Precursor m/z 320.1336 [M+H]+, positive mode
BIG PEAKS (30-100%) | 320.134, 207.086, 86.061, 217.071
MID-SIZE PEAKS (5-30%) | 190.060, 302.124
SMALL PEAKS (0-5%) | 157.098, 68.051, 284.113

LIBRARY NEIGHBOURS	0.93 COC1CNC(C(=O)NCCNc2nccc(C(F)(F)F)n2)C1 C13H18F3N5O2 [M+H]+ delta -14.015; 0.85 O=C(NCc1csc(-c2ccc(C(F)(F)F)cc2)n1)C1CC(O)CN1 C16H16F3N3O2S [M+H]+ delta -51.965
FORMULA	C12H16F3N5O2
FRAGMENTS	302.124 C12H15F3N5O+; 217.071 C10H9N4O2+; 207.086 C7H10F3N4+; 190.060 C7H7F3N3+; 86.061 C4H8NO+
GROUPS	amide, alcohol, secondary amine, pyrrolidine, pyrimidine, trifluoromethyl
SMILES	C1(O)CNC(C(=O)NCCNc2nccc(C(F)(F)F)n2)C1
INSTRUMENT	Bruker timsTOF Pro 2
COLLISION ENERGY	20 eV
CCS	167.5
